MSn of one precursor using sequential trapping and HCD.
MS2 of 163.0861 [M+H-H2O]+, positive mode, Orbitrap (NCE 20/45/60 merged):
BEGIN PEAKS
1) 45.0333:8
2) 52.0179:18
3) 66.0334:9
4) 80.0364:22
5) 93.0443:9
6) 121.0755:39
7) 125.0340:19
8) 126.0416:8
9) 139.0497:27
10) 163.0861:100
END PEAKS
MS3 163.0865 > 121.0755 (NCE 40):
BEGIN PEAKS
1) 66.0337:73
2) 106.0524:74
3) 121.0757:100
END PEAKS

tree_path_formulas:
C9H11N2O+ -(C2H2O)-> C7H9N2+
formula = C9H12N2O2
smiles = CC1CCCc2nc(C(=O)O)cn21
